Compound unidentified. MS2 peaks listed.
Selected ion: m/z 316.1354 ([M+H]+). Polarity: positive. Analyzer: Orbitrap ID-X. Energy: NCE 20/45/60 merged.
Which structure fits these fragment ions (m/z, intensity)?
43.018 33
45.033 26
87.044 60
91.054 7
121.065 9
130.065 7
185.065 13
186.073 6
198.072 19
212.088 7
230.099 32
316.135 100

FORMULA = C15H19F2NO4
SMILES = O=C(O)CCCN1CCOC(c2ccc(OC(F)F)cc2)C1
